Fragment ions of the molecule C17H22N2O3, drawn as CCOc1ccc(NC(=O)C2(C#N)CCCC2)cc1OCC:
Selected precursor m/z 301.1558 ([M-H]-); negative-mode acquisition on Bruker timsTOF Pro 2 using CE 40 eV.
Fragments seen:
149.012:100 150.019:92 94.066:75 92.051:39 178.051:27 66.035:12 121.018:5
CCS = 182.0
